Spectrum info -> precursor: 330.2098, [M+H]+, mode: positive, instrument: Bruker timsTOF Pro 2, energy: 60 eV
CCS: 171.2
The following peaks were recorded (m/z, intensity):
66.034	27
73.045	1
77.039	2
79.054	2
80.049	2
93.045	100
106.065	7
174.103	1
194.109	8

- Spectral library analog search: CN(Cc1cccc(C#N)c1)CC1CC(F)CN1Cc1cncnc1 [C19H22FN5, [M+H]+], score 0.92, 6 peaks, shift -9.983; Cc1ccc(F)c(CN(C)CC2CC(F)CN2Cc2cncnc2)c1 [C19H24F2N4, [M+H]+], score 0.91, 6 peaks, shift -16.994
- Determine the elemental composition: C18H24FN5
- Assign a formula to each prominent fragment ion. 194.109 C10H13FN3+; 93.045 C5H5N2+; 66.034 C4H4N+
- What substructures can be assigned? tertiary amine; pyridine; pyrrolidine; pyrimidine
- Annotated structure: Cc1cccnc1CN(C)CC1CC(F)CN1Cc1cncnc1
